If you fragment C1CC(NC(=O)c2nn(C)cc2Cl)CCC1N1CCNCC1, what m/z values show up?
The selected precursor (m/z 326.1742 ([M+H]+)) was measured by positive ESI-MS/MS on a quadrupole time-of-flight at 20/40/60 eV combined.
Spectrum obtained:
m/z: 81.071, 143.002, 160.028, 240.090, 326.174
Height: 5, 100, 18, 94, 22
ion: C6H9+, C5H4ClN2O+, C5H7ClN3O+, C11H15ClN3O+, C15H25ClN5O+
